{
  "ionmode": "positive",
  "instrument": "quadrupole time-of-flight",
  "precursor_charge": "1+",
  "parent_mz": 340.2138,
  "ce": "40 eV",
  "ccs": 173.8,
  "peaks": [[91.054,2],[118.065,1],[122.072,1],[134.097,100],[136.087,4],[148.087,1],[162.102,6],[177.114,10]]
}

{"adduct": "[M+H]+", "candidate_formulas": "C19H25N5O (+1.8 ppm), C15H30FNO6 (+2.4 ppm), C19H33NS2 (+3.2 ppm), C18H30ClN3O (-3.6 ppm), C11H29N7O3S (+3.7 ppm); 22 CHNOPSFCl formulas within 10 ppm", "formula": "C19H25N5O", "fragments": "177.114 C9H13N4+; 162.102 C9H12N3+; 136.087 C7H10N3+; 134.097 C9H12N+", "name": "2-(dimethylamino)-2-phenyl-1-[4-(pyridazin-3-yl)-1,4-diazepan-1-yl]ethan-1-one", "smiles": "CN(C)C(C(=O)N1CCCN(c2cccnn2)CC1)c1ccccc1"}
